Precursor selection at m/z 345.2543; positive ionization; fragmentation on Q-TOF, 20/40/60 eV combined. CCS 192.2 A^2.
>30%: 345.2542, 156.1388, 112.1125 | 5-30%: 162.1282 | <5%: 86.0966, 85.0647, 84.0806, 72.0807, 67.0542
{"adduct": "[M+H]+", "neutral_mass": "344.2464", "precursor_ion": "C21H33N2O2+", "fragments": "162.1282 C11H16N+, 156.1388 C9H18NO+, 112.1125 C7H14N+, 72.0807 C4H10N+", "diagnostic_ions": "72.0807 = valine immonium", "formula": "C21H32N2O2", "rdbe": "7", "groups": "amide; secondary amine; benzene ring; pyrrolidine", "name": "3-methyl-1-(2-methyl-4-phenylpyrrolidin-1-yl)-2-[(oxan-4-yl)amino]butan-1-one", "smiles": "N(C1CCOCC1)C(C(=O)N1CC(c2ccccc2)CC1C)C(C)C"}
